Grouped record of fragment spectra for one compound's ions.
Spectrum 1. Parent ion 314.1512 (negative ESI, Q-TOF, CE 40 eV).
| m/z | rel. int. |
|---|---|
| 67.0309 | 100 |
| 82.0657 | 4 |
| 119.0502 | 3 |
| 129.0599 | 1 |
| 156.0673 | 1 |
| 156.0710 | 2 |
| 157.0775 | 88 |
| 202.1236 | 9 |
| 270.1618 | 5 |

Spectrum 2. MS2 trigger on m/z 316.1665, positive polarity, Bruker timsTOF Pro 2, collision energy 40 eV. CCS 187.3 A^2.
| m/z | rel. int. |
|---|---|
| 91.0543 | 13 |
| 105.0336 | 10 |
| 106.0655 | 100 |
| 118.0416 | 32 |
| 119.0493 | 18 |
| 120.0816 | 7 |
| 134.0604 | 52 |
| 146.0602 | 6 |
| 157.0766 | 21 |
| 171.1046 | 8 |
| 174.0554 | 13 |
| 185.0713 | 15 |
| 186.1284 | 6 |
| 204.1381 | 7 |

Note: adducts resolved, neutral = 315.1585 from 314.1512 as [M-H]-; 315.1592 from 316.1665 as [M+H]+.
Write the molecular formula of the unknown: C17H21N3O3
Fragmentation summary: from the [M+H]+ precursor, 185.0713 C11H9N2O+; 157.0766 C10H9N2+; 134.0604 C8H8NO+; 119.0493 C8H7O+; 106.0655 C7H8N+
Which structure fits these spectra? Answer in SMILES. CCC(C)C(NC(=O)c1ccc(Cn2cccn2)cc1)C(=O)O
Name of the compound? (2S,3S)-3-methyl-2-({4-[(1H-pyrazol-1-yl)methyl]phenyl}formamido)pentanoic acid
